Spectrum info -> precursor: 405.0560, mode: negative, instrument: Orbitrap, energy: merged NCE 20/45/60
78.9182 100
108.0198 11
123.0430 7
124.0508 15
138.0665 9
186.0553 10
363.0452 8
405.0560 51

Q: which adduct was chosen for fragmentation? [M-H]-
Theoretical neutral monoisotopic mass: 406.0641
Anyone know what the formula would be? C17H19BrN4O3
What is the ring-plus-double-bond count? 10
Best-matching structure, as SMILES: COc1ccc(Br)c(C(=O)N2CCC(n3cc(NC(C)=O)cn3)C2)c1
